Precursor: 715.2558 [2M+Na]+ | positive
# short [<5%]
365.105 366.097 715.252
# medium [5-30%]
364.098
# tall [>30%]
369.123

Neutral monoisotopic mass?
346.1329
Determine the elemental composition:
C18H19FN2O4
Instrument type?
Bruker timsTOF Pro 2
Energy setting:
20 eV
Collision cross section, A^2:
251.0
